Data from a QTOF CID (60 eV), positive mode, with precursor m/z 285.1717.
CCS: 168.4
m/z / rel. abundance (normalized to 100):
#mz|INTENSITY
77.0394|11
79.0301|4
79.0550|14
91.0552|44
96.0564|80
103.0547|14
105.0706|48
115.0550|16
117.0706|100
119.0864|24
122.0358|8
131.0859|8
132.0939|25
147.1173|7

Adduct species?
[M+H]+
MONOISOTOPIC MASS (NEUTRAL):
284.1637
Major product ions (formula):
132.0939 C10H12+, 119.0864 C9H11+, 117.0706 C9H9+, 105.0706 C8H9+, 103.0547 C8H7+, 96.0564 C4H6N3+, 91.0552 C7H7+, 79.0550 C6H7+
Fragment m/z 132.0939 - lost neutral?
C6H9N4O
Signature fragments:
91.0552 = benzyl/tropylium; 77.0394 = phenyl
Empirical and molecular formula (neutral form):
C16H20N4O
Ring/double-bond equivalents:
9
Annotation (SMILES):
CC(C)c1ccc(C(C)NC(=O)Nc2cccnn2)cc1
